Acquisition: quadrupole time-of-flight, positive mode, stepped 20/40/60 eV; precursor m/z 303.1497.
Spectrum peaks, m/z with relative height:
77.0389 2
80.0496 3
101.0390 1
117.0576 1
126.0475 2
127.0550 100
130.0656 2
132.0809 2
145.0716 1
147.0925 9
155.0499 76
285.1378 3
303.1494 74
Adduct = [M+H]+
Neutral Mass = 302.1419
Precursor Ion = C20H19N2O+
Diagnostic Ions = 77.0389 = phenyl
Formula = C20H18N2O
Smiles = O=C(c1ccc2ccccc2c1)N1CCCC1c1cccnc1
